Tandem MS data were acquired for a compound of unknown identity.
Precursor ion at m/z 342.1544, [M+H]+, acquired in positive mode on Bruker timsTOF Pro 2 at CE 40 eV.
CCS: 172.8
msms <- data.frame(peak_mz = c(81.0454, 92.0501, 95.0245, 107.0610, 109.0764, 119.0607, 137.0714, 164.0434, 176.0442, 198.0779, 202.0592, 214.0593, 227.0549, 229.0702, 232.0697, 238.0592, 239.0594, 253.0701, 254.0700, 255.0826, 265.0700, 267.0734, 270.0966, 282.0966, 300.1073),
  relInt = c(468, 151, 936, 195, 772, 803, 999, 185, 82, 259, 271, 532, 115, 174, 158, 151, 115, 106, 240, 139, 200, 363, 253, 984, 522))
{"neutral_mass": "341.1463", "precursor_ion": "C15H19F3N5O+", "fragments": "282.0966 C12H11F3N5+; 137.0714 C7H9N2O+; 119.0607 C7H7N2+; 109.0764 C6H9N2+; 95.0245 C4H3N2O+", "formula": "C15H18F3N5O", "rdbe": "8", "groups": "pyrazole, trifluoromethyl", "smiles": "c1cc(C2OCCC2Nc2ccc(C(F)(F)F)nn2)n(C(C)C)n1"}
